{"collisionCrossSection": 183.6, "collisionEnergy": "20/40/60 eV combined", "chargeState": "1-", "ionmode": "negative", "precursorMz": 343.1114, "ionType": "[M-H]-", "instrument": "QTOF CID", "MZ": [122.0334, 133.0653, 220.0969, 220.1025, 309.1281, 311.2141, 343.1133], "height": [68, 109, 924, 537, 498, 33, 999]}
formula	C18H20N2O3S
smiles	CC(C)(NC(=O)CSCc1ccncc1)c1ccc2c(c1)OCO2
